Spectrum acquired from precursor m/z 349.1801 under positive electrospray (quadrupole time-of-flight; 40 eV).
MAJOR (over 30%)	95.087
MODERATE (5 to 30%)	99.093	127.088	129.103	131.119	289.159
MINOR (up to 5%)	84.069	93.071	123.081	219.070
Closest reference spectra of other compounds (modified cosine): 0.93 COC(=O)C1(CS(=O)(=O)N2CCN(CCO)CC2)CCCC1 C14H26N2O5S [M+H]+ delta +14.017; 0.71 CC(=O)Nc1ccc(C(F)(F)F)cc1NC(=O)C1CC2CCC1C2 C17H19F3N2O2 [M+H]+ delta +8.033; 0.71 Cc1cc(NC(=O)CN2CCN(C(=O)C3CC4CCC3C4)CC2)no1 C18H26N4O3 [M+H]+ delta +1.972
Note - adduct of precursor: [M+H]+
Formulas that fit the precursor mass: C17H30Cl2N2O (-2.0 ppm), C15H28N2O5S (+2.7 ppm), C11H21F5N6O (+9.0 ppm); 51 CHNOPSFCl formulas within 10 ppm
Which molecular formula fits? C15H28N2O5S
Formula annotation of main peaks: 289.159 C13H25N2O3S+; 131.119 C6H15N2O+; 129.103 C6H13N2O+; 99.093 C5H11N2+; 95.087 C7H11+
Structure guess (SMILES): COC(=O)C1(CS(=O)(=O)N2CCN(CCO)CC2)CCCCC1
Compound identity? methyl 1-({[4-(2-hydroxyethyl)piperazin-1-yl]sulfonyl}methyl)cyclohexane-1-carboxylate
